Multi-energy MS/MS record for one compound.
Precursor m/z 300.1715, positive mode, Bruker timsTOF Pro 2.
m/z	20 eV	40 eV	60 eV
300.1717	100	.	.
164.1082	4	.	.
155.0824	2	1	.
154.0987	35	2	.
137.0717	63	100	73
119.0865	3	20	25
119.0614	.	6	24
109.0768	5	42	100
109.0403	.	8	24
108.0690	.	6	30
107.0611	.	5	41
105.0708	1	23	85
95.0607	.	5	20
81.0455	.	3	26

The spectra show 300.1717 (C17H22N3O2+) as the strongest signal at low energy, with 109.0768 (C6H9N2+) taking its place at high energy.
1. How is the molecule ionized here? [M+H]+
2. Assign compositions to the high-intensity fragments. 154.0987 C7H12N3O+, 137.0717 C7H9N2O+, 119.0865 C9H11+, 119.0614 C7H7N2+, 109.0768 C6H9N2+, 109.0403 C5H5N2O+, 108.0690 C6H8N2+, 107.0611 C6H7N2+
3. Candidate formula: C17H21N3O2
4. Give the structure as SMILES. Cc1ccccc1CCC(=O)NC1(c2ncc[nH]2)CCOC1
